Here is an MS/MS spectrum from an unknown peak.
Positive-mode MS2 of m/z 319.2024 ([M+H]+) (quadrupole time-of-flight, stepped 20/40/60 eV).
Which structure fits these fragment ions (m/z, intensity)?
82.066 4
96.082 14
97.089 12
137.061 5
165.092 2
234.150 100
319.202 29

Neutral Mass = 318.1943
Formula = C18H26N2O3
Groups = amide; tertiary amine; benzene ring; pyrrolidine
Smiles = C1CC1NC(=O)C1CCCN1CCOc1ccc(OCC)cc1
